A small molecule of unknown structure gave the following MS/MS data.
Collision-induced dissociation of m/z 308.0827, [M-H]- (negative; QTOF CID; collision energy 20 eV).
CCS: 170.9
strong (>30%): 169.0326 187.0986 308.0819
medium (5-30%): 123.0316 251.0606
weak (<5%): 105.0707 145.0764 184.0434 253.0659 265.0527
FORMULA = C12H15N5O3S
SMILES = CNC(=O)c1nn[nH]c1NS(=O)(=O)c1ccc(C)c(C)c1
